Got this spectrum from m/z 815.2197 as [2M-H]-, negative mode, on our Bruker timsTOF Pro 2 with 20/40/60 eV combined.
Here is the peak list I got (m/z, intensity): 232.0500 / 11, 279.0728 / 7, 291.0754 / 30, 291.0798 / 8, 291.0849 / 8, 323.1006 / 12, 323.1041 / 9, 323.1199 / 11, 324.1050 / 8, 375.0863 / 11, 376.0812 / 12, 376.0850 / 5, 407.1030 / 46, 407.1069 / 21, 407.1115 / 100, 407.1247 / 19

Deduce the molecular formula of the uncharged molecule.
C22H20N2O4S
Write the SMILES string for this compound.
COC(=O)C(Cc1ccccc1)NC(=O)c1cccc(NC(=O)c2cccs2)c1
